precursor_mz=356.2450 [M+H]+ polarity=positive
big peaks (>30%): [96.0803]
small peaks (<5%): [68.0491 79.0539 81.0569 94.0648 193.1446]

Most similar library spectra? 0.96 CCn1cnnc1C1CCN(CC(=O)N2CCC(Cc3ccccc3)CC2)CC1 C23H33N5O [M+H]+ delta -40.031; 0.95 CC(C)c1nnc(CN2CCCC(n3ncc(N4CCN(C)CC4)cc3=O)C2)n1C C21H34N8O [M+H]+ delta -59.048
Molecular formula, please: C20H29N5O
Which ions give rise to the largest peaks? 96.0803 C6H10N+
Calculate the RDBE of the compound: 9
What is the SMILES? CCn1cnnc1C1CCN(CC(=O)N(c2ccccc2)C(C)C)CC1
Which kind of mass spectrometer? Orbitrap ID-X
Which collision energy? NCE 60
